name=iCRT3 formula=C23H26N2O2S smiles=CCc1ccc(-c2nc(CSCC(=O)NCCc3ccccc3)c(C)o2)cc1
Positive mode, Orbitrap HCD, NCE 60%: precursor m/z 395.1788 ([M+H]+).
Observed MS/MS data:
BIG PEAKS (> 30 %): [132.0807, 200.1073]
MID-SIZE PEAKS (5–30 %): [43.0177]
SMALL PEAKS (≤ 5 %): [69.0333]
